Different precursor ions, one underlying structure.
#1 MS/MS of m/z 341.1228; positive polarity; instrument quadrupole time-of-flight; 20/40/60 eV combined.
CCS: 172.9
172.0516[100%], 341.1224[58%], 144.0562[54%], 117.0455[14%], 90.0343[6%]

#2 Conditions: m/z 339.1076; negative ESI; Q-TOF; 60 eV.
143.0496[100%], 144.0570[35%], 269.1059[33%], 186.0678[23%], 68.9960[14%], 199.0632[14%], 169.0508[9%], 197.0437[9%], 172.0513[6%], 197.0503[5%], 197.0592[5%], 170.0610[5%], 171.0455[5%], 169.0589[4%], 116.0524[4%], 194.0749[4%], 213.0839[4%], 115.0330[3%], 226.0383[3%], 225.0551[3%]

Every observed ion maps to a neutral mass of 340.1155 from 341.1228 as [M+H]+, 340.1149 from 339.1076 as [M-H]-.
Q: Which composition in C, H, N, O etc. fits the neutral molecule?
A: C15H15F3N4O2
Q: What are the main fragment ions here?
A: from the [M+H]+ precursor, 144.0562 C8H6N3+; 90.0343 C6H4N+
Q: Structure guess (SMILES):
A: O=C(c1cccc(-c2ncn[nH]2)c1)N1CCCC(O)(C(F)(F)F)C1
